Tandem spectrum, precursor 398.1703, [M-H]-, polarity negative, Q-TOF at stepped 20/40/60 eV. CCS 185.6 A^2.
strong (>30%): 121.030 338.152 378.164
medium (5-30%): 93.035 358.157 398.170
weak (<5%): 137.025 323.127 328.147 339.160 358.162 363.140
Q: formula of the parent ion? C19H23F3N3O3-. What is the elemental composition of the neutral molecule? C19H24F3N3O3. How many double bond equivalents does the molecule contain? 8. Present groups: phenol; methoxy; tertiary amine; benzene ring; morpholine; pyrazole; trifluoromethyl. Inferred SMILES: Oc1cc(CN2CCOCC2c2c(C)nn(CC(F)(F)F)c2C)ccc1OC.
